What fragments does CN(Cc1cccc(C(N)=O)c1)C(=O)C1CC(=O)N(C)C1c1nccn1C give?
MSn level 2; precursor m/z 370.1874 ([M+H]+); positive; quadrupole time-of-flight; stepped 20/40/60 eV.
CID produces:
<masses>83.062 106.066 119.058 124.040 124.088 134.061 178.098 206.094 271.109 339.147 353.162 370.188</masses>
<heights>7 7 5 5 14 47 6 14 6 6 4 100</heights>
<ion>"C4H7N2+" "C7H8N+" "" "C6H6NO2+" "C6H10N3+" "C8H8NO+" "C9H12N3O+" "C10H12N3O2+" "C15H15N2O3+" "C18H19N4O3+" "C19H21N4O3+" "C19H24N5O3+"</ion>
CCS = 184.1
